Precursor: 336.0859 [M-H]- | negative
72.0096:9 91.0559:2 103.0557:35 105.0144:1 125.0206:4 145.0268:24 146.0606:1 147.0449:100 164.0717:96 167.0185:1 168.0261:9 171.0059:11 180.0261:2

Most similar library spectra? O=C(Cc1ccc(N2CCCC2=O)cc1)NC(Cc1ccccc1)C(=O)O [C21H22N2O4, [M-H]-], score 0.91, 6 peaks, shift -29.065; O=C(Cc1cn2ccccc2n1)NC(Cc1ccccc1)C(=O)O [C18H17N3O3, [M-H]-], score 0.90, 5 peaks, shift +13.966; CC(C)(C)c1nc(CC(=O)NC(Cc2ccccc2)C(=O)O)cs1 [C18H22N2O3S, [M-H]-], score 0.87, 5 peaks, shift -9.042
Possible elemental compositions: C17H14F3NO3 (+1.8 ppm), C19H15NO5 (-5.5 ppm), C12H17F2N3O4S (+7.1 ppm); 82 CHNOPSFCl formulas within 10 ppm
So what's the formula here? C17H14F3NO3
Exercise: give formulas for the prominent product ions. 171.0059 C8H2F3O-, 168.0261 C8H4F2NO-, 164.0717 C9H10NO2-, 147.0449 C9H7O2-, 145.0268 C7H4F3-, 125.0206 C7H3F2-, 103.0557 C8H7-, 72.0096 C2H2NO2-
DBE: 10
Best-matching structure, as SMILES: O=C(Cc1cc(F)c(F)cc1F)NC(Cc1ccccc1)C(=O)O
Instrument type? Bruker timsTOF Pro 2
CE: 40 eV
Collision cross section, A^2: 173.4
